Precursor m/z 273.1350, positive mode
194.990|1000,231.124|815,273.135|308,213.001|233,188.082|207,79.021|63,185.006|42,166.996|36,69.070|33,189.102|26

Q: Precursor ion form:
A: [M+H]+
Q: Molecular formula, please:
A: C14H16N4O2
Q: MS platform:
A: Orbitrap ID-X
Q: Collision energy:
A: NCE 20
